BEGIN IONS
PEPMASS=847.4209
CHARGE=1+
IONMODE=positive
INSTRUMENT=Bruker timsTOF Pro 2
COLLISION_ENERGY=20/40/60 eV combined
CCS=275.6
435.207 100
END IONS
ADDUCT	[2M+Na]+
NEUTRAL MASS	412.2162
FORMULA	C24H29FN2O3
